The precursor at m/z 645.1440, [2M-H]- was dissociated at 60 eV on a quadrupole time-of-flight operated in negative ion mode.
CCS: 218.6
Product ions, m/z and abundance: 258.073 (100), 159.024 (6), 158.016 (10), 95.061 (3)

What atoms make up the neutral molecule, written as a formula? C11H15F2N3O4S. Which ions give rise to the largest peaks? 95.061 C5H7N2-. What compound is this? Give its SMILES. Cc1n[nH]c(C)c1S(=O)(=O)N1CCC(C(=O)O)C(F)(F)C1.
